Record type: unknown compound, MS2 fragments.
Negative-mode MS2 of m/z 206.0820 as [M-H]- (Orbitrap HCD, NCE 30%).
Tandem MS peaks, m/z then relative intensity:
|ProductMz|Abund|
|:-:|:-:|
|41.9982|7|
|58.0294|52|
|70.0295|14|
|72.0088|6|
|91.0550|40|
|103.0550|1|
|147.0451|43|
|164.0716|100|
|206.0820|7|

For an [M-H]- ion, the uncharged species has mass 206.0820 + 1.0073 = 207.0893 Da.
Of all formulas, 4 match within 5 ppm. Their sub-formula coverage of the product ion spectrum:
C9H15F2NS -0.2 ppm, 15%
C11H13NO3 -1.3 ppm, 100%
C6H14ClN5O +2.8 ppm, 82%
C5H14N5O2P +3.7 ppm, 100%
Fragment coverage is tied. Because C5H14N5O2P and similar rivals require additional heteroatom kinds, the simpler C11H13NO3 is chosen (-1.3 ppm; RDBE 6).
With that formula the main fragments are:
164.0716 C9H10NO2-, loss of ketene (C2H2O)
147.0451 C9H7O2-, loss of C2H5NO
91.0550 C7H7-, loss of C4H5NO3
70.0295 C3H4NO-, loss of C8H8O2
58.0294 C2H4NO-, loss of C9H8O2
Which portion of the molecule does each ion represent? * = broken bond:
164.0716 *NC(Cc1ccccc1)C(=O)O
147.0451 *C(Cc1ccccc1)C(=O)O
91.0550 *Cc1ccccc1
70.0295 *C(*)NC(C)=O
NPClassifier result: Amino acids and Peptides > Small peptides
Organism(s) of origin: Caenorhabditis elegans
Here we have N-Acetyl-DL-phenylalanine, C11H13NO3, whose SMILES is CC(=O)NC(Cc1ccccc1)C(=O)O.
